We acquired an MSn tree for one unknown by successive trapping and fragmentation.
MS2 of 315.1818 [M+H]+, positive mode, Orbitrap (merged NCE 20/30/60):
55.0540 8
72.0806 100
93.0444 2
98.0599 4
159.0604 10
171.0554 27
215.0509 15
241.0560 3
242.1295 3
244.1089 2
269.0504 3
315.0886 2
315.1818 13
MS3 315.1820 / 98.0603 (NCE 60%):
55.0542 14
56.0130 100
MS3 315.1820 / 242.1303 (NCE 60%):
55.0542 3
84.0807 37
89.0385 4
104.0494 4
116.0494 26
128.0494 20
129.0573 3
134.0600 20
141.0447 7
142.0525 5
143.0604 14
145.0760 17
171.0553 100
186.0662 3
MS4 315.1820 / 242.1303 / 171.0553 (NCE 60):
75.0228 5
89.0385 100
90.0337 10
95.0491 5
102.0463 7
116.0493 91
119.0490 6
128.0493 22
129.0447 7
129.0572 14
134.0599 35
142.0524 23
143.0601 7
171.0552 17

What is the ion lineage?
C17H23N4O2+, minus C12H15N3O gives C5H8NO+
FORMULA: C17H22N4O2
SMILES: CN(C)C(=O)Cn1ccc2cc(NC(=O)N3CCCC3)ccc21
